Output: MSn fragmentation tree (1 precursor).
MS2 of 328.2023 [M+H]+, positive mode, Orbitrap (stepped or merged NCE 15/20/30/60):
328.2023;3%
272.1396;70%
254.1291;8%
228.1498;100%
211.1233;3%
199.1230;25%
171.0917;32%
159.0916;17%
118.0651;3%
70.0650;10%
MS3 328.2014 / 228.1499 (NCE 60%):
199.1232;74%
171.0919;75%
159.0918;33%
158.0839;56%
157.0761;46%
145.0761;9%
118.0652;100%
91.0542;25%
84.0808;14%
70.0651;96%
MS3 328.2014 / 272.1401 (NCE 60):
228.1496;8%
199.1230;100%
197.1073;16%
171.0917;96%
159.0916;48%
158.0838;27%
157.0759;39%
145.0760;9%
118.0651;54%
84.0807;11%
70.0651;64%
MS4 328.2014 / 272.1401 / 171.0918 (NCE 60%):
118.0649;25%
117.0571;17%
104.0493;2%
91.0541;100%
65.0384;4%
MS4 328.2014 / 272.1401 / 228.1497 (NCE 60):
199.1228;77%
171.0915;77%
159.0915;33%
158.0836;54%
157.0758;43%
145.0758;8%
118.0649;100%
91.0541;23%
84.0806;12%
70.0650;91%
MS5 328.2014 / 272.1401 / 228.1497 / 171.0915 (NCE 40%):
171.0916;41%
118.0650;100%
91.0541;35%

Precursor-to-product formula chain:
C19H26N3O2+, minus C5H8O2 gives C14H18N3+
C19H26N3O2+, minus C4H8 gives C15H18N3O2+, minus C4H7NO2 gives C11H11N2+
C19H26N3O2+, minus C4H8 gives C15H18N3O2+, minus CO2 gives C14H18N3+, minus C3H7N gives C11H11N2+
Predicted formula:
C19H25N3O2
Structure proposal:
CC(C)(C)OC(=O)N1CCCC(c2ncc(-c3ccccc3)[nH]2)C1
